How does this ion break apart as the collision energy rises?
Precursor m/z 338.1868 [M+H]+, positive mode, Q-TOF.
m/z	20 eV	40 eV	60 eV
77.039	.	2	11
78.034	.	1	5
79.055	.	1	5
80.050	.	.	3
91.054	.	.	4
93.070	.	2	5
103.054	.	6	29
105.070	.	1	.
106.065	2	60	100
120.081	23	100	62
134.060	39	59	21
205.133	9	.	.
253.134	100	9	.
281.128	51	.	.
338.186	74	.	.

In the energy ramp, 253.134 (C16H17N2O+) starts as the base peak and 106.065 (C7H8N+) ends as it.
Give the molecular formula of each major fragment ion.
281.128 C17H17N2O2+; 253.134 C16H17N2O+; 134.060 C8H8NO+; 120.081 C8H10N+; 106.065 C7H8N+; 103.054 C8H7+; 77.039 C6H5+
Assigned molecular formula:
C20H23N3O2
Output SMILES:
C1CC1NC(=O)C(Cc1ccccc1)NC(=O)CCc1ccncc1
